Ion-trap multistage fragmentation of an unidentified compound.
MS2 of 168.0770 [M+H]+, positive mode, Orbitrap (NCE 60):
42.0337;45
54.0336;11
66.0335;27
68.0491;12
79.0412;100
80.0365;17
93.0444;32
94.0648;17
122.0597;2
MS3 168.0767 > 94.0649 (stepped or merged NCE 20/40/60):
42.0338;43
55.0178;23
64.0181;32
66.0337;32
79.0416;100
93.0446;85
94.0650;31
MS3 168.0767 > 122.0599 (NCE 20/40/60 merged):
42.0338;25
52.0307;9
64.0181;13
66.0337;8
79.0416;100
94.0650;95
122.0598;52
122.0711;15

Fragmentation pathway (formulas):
C7H10N3O2+ -(H2N2O)-> C7H8NO+
{"formula": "C7H9N3O2", "smiles": "CN(C)c1ccc(C(=O)O)nn1", "name": "6-(dimethylamino)pyridazine-3-carboxylic acid"}
